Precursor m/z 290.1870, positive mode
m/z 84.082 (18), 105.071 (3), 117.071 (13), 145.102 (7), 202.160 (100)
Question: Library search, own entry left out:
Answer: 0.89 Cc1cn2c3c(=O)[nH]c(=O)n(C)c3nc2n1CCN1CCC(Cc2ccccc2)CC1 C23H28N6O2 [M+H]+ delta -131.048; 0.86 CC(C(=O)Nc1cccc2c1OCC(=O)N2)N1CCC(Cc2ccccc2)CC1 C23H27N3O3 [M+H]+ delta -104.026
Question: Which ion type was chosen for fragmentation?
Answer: [M+H]+
Question: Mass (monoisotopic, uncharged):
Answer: 289.1790
Question: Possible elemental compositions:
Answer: C9H23N9S (0.0 ppm), C16H23N3O2 (+2.4 ppm), C15H28ClNO2 (-3.9 ppm), C11H23F4N3O (+6.9 ppm), C13H27N3O2S (-9.2 ppm); 9 CHNOPSFCl formulas within 10 ppm
Question: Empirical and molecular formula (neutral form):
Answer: C16H23N3O2
Question: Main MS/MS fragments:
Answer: 202.160 C14H20N+; 145.102 C11H13+; 117.071 C9H9+; 84.082 C5H10N+
Question: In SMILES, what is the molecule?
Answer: Cc1ccccc1C1CCN(C(C)C(=O)NC(N)=O)CC1
Question: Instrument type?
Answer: Bruker timsTOF Pro 2
Question: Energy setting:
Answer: 40 eV
Question: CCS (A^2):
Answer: 173.0
